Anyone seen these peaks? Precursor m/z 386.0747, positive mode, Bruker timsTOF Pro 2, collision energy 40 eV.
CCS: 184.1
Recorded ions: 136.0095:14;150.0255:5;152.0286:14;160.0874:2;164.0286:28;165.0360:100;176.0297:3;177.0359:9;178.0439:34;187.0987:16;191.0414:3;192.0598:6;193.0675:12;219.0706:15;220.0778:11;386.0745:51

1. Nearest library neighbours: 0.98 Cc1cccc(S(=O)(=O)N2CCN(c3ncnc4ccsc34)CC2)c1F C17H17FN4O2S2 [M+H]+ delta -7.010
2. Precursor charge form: [M+H]+
3. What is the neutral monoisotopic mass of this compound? 385.0667
4. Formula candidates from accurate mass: C17H15N5O2S2 (+1.8 ppm), C10H19ClF3N3O5S (-3.1 ppm), C19H16ClN3O2S (+5.8 ppm), C16H20Cl2F3NS (+7.4 ppm), C10H22ClFNO9P (-7.9 ppm); 179 CHNOPSFCl formulas within 10 ppm
5. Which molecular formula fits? C17H15N5O2S2
6. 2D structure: N#Cc1cccc(S(=O)(=O)N2CCN(c3ncnc4ccsc34)CC2)c1
